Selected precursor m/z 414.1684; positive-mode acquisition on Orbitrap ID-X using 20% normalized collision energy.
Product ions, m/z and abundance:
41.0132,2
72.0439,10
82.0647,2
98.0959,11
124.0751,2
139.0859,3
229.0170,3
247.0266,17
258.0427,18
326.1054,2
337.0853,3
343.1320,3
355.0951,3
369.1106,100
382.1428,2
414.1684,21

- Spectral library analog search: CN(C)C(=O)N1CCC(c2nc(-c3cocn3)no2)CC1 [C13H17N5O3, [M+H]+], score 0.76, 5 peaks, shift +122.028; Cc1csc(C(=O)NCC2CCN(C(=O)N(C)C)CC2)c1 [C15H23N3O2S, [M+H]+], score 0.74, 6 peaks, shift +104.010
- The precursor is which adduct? [M+H]+
- Formula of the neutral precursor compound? C18H27N3O6S
- Fragmentation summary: 369.1106 C16H21N2O6S+; 258.0427 C10H12NO5S+; 229.0170 C9H9O5S+; 98.0959 C6H12N+; 72.0439 C3H6NO+
- What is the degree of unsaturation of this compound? 7
- Connectivity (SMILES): COC(=O)c1ccc(OC)c(S(=O)(=O)NCC2CCN(C(=O)N(C)C)CC2)c1
